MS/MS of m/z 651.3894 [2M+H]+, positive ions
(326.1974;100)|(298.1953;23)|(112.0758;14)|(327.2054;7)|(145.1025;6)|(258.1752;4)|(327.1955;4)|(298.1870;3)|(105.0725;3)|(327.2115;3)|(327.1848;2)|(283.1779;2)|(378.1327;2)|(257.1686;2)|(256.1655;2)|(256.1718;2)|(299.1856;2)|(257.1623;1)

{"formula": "C18H23N5O", "fragments": "326.1974 C18H24N5O+, 145.1025 C11H13+, 112.0758 C6H10NO+", "groups": "amide, benzene ring, pyrrolidine", "smiles": "C1(C)(c2ccccc2)CCCN1C(=O)C1CCc2nnnn2CC1", "instrument": "Bruker timsTOF Pro 2", "collision_energy": "40 eV", "ccs": "274.0"}
